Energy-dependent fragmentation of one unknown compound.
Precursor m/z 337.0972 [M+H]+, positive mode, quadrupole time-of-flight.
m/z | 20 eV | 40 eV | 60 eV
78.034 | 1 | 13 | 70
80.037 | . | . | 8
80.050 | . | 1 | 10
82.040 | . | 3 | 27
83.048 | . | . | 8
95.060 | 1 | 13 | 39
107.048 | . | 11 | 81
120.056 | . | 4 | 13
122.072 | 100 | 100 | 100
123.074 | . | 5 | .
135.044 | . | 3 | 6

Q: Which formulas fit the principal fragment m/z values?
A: 122.072 C6H8N3+, 120.056 C6H6N3+, 107.048 C7H7O+, 82.040 C3H4N3+
Q: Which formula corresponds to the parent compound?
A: C14H16N4O4S
Q: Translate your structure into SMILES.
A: O=C(OC)c1cccc(S(=O)(=O)NC2(c3nnc[nH]3)CCC2)c1
